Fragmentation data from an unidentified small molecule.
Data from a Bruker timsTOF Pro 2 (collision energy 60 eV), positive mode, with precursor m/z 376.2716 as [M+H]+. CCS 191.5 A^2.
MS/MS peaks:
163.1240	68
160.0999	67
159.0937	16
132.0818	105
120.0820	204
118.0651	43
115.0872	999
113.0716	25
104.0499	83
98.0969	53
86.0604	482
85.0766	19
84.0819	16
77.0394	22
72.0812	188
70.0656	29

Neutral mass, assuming [M+H]+: 376.2716 - 1.0073 = 375.2643 Da.
Note: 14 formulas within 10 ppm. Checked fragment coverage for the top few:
C17H34FN5O3 -0.7 ppm, 78%
C18H38N3O3P -2.0 ppm, 78%
C20H33N5O2 +2.4 ppm, 100%
C15H31F2N9 -7.3 ppm, 90%
C18H32F3N5 +8.9 ppm, 90%
The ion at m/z 159.0937 discriminates the candidates: C20H33N5O2 gives C10H11N2+, while C15H31F2N9 offers no subformula.
Most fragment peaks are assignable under C20H33N5O2, so it is kept (+2.4 ppm, RDBE 7).
Peak-by-peak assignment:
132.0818 C9H10N+, loss of C11H24N4O2
120.0820 C8H10N+, loss of C12H24N4O2
115.0872 C5H11N2O+, loss of C15H23N3O
86.0604 C4H8NO+, loss of C16H26N4O
72.0812 C4H10N+, loss of C16H24N4O2; valine immonium
Pretty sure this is c1ccccc1N1CCN(C(C)CNC(=O)CNC(=O)C(N)C(C)C)CC1 - formula checks out as C20H33N5O2.
